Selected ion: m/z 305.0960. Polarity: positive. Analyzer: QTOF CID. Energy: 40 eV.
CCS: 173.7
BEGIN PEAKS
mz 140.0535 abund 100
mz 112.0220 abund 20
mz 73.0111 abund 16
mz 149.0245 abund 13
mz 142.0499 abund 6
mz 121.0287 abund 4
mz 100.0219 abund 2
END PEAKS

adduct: [M+H]+
formula: C15H16N2O3S
smiles: CCC(NC(=O)c1ccc(C(=O)O)cc1)c1ncc(C)s1
